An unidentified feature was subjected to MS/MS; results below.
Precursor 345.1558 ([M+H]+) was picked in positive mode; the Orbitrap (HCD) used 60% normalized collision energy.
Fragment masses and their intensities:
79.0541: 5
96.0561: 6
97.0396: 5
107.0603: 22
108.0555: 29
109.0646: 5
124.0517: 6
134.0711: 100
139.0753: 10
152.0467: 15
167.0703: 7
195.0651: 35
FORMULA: C17H20N4O4
SMILES: C1C(NC(=O)c2cc(OC)c(OC)c(OC)c2)CN1c1cnccn1
